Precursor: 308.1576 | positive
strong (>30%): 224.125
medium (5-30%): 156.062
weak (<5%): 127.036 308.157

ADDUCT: [M+H]+
CANDIDATE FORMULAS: C16H19F2N3O (+2.3 ppm), C13H26ClN3OS (+5.9 ppm), C12H26N3O2PS (+6.5 ppm), C11H19F6N3 (+6.5 ppm); 21 CHNOPSFCl formulas within 10 ppm
FORMULA: C16H19F2N3O
FRAGMENTS: 224.125 C13H16F2N+, 156.062 C8H8F2N+
NAME: N-[(2,5-difluorophenyl)methyl]-N-[(5-methyl-1,3,4-oxadiazol-2-yl)methyl]cyclopentanamine
SMILES: Cc1nnc(CN(Cc2cc(F)ccc2F)C2CCCC2)o1
INSTRUMENT: Bruker timsTOF Pro 2
COLLISION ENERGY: 20 eV
CCS: 167.2
